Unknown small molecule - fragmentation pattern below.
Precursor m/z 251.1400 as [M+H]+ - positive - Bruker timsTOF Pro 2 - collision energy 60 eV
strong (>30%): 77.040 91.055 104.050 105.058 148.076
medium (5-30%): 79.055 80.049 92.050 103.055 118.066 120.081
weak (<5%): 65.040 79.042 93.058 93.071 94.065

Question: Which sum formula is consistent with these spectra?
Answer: C13H18N2O3
Question: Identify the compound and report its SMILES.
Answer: CN(C)c1ccc(C(=O)N2CC(O)(CO)C2)cc1
